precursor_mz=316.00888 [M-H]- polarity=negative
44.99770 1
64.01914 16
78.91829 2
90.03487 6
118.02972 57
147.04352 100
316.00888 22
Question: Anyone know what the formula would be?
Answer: C14H12BrN3O
Question: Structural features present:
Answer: benzene ring, furan, pyrazole, aryl bromide
Question: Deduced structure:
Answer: Brc1ccc(CNc2cc(-c3ccco3)[nH]n2)cc1
Question: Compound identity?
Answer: N-(4-bromobenzyl)-N-[3-(2-furyl)-1H-pyrazol-5-yl]amine
Question: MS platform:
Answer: Orbitrap ID-X, MSn scans merged into one pseudo-MS2
Question: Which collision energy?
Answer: merged NCE 20/30/40/60
